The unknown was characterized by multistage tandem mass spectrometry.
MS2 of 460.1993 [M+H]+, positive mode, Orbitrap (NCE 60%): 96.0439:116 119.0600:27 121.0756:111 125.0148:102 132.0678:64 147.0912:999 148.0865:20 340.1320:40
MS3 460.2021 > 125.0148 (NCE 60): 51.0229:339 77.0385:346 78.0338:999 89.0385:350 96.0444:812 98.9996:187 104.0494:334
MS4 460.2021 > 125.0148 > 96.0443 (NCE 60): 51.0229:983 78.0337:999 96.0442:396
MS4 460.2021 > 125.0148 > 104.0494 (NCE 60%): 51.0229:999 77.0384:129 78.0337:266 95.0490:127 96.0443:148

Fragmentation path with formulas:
C25H27ClN7+ -(C18H21N7)-> C7H6Cl+
Provide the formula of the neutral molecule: C25H26ClN7. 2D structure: Clc1ccc(Cc2nc3nc4c(c(N5CCN(c6ccccn6)CC5)n3n2)CCCC4)cc1. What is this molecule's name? 1-{2-[(4-CHLOROPHENYL)METHYL]-5H,6H,7H,8H-[1,2,4]TRIAZOLO[3,2-B]QUINAZOLIN-9-YL}-4-(PYRIDIN-2-YL)PIPERAZINE.
